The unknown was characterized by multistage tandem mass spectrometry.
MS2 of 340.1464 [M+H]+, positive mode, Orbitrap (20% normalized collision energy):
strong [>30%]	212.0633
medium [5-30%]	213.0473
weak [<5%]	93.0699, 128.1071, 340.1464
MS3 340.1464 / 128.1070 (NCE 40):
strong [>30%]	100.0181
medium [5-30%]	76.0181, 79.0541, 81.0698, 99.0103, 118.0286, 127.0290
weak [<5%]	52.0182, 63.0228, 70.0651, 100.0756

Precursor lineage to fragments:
C16H20F2N3O3+, minus C9H6F2N2O2 gives C7H14NO+
{"formula": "C16H19F2N3O3", "smiles": "O=C(NC1(CCO)CCOCC1)c1cccc2[nH]c(C(F)F)nc12"}
